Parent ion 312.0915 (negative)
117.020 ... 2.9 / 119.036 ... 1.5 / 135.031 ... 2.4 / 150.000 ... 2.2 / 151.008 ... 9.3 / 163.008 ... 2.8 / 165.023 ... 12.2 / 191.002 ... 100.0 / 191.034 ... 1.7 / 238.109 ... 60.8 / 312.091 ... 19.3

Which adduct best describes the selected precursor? [M-H]-. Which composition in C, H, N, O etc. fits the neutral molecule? C15H15N5OS. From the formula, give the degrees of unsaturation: 11. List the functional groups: amide; thioether; benzene ring; imidazole; pyrimidine. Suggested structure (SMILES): c1nc(SCC(=O)Nc2c(C)cccc2C)c2[nH]cnc2n1. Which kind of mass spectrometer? Orbitrap ID-X. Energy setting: 30% (normalized).
